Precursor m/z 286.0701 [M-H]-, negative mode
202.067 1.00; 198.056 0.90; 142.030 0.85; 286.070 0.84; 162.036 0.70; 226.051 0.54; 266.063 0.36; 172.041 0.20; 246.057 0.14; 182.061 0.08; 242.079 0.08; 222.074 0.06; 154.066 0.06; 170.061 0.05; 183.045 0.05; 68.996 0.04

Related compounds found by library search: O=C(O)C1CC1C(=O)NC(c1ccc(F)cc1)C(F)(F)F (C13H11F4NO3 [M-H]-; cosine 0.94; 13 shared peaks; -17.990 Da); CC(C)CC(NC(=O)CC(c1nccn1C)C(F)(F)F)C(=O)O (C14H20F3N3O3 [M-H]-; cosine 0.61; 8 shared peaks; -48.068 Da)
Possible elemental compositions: C8H18NO8P (+1.3 ppm), C13H12F3NO3 (+1.6 ppm), C8H15F2N3O4S (+7.8 ppm); 39 CHNOPSFCl formulas within 10 ppm
Which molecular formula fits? C13H12F3NO3
Annotate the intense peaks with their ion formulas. 202.067 C12H9FNO-, 198.056 C12H8NO2-, 162.036 C9H5FNO-
SMILES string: O=C(O)C1CC1C(=O)NC(c1ccccc1)C(F)(F)F
Instrument: Bruker timsTOF Pro 2
Energy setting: stepped 20/40/60 eV
Collision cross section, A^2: 159.4
